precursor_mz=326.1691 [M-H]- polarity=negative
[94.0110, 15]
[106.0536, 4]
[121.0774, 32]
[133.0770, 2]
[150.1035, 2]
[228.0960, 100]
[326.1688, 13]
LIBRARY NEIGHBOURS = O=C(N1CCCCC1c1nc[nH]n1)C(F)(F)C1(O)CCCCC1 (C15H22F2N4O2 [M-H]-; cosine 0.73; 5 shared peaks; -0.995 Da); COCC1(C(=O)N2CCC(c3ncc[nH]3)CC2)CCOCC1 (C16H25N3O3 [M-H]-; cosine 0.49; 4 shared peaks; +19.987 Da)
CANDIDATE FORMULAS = C16H23F2N3O2 (+1.7 ppm), C10H25N5O7 (+3.0 ppm), C11H24ClF2N7 (+4.3 ppm), C18H30ClNS (-7.3 ppm); 29 CHNOPSFCl formulas within 10 ppm
FORMULA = C16H23F2N3O2
FRAGMENTS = 228.0960 C10H12F2N3O-, 121.0774 C7H9N2-, 94.0110 C2H2F2NO-
SMILES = O=C(N1CCC(c2ccn[nH]2)CC1)C(F)(F)C1(O)CCCCC1
INSTRUMENT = Bruker timsTOF Pro 2
COLLISION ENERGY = 20/40/60 eV combined
CCS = 168.2
